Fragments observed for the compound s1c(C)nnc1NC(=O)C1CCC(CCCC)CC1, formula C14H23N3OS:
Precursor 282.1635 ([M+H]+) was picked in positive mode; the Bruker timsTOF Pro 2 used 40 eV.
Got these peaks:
75.0012 104
83.0857 122 C6H11+
97.1011 44 C7H13+
99.0013 51 C3H3N2S+
116.0281 999 C3H6N3S+
CCS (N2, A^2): 176.6
